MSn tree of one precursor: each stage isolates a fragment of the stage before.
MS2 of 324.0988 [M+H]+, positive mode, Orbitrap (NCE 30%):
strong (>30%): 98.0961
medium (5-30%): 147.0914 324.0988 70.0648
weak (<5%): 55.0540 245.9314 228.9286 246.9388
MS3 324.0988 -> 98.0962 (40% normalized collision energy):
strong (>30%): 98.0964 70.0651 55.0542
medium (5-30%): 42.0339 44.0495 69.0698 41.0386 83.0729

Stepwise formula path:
C12H17F3N3O2S+ -(C6H5F3N2O2S)-> C6H12N+
1. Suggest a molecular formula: C12H16F3N3O2S
2. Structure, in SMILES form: CN1CCC(NS(=O)(=O)c2cccnc2C(F)(F)F)CC1
